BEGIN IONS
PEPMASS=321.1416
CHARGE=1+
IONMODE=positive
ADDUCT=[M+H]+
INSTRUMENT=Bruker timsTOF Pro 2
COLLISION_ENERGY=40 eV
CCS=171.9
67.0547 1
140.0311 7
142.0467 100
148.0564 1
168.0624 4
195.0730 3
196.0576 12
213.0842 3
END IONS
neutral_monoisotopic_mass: 320.1336
Formula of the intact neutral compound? C17H18F2N2O2
What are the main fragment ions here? 196.0576 C10H8F2NO+, 142.0467 C7H6F2N+, 140.0311 C7H4F2N+
Key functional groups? amide; lactam; benzene ring; aryl fluoride
Structure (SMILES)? O=C(CC1C=CCC1)NC1CCN(c2c(F)cccc2F)C1=O
